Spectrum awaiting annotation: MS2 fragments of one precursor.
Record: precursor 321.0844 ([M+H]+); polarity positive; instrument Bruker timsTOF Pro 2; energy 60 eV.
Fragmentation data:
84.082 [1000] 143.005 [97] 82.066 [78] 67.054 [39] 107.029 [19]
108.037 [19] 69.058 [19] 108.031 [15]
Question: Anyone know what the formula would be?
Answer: C13H18ClFN2O2S
Question: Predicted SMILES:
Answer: Cc1cc(S(=O)(=O)N(C)C2CCNCC2)c(Cl)cc1F
